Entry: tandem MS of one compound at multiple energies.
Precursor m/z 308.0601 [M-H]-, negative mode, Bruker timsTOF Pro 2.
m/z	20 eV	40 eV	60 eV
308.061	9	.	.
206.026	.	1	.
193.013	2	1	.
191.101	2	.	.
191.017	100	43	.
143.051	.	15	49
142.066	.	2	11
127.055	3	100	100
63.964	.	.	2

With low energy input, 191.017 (C10H7O2S-) is the prominent product ion; with high energy input, 127.055 (C10H7-) is.
1. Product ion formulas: 191.017 C10H7O2S-; 127.055 C10H7-
2. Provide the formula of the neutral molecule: C14H15NO5S
3. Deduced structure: OC(=O)C(NS(=O)(=O)c1ccc2ccccc2c1)C(C)O
4. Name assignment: 3-hydroxy-2-(naphthalene-2-sulfonamido)butanoic acid
